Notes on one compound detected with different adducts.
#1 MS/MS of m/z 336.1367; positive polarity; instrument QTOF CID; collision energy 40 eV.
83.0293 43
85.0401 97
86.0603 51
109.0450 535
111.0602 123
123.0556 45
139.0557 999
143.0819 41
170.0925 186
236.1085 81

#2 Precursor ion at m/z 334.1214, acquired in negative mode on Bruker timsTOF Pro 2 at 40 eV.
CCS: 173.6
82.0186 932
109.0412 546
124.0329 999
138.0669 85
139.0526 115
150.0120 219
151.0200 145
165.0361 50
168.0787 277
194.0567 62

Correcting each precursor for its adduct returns 335.1294 from 336.1367 as [M+H]+; 335.1287 from 334.1214 as [M-H]-.
Formula: C16H18FN3O4
Fragments: from the [M+H]+ precursor, 170.0925 C7H12N3O2+, 139.0557 C8H8FO+, 111.0602 C7H8F+, 109.0450 C7H6F+, 85.0401 C3H5N2O+
Smiles: COc1ccc(F)cc1CC(=O)NC1COCC1Oc1cn[nH]c1
